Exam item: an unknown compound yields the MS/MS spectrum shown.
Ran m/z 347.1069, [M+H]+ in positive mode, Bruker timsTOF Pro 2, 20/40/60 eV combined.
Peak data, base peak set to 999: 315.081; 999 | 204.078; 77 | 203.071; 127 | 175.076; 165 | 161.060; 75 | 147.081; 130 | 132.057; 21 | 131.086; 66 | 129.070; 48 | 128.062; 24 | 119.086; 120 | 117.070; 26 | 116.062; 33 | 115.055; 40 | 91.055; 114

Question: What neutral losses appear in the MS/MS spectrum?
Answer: CH4O (methanol) to 315.081
Question: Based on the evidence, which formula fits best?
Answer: C17H18N2O4S
Question: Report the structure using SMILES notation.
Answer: O=c1cc(C(C)C)c2ccc(Oc3nc(C(C)OC)ns3)cc2o1
